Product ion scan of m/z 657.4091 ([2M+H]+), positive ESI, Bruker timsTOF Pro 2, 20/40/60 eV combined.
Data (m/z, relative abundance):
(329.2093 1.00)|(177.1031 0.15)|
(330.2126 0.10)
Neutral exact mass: 328.2012
Give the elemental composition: C17H24N6O
Which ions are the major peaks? 329.2093 C17H25N6O+, 177.1031 C10H13N2O+
Which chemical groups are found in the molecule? amide, pyridine
What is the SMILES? CCc1nnc2n1CCN(C(=O)c1ccc(N(CC)CC)nc1)C2
